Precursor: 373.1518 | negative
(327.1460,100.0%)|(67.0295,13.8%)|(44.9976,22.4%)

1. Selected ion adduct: [M+HCOO]-
2. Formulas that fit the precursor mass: C17H20N4O3 (+0.2 ppm), C17H28O2S2 (+1.6 ppm), C14H24ClF3N2O (+2.0 ppm); 24 CHNOPSFCl formulas within 5 ppm
3. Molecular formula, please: C17H20N4O3
4. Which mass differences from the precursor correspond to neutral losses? CH2O2 (formic acid from the adduct) to 327.1460
5. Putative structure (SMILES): COc1ccc(OC)c2c1cc(C(=O)NCCn1ccnc1)n2C
6. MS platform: Orbitrap ID-X
7. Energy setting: 20% (normalized)
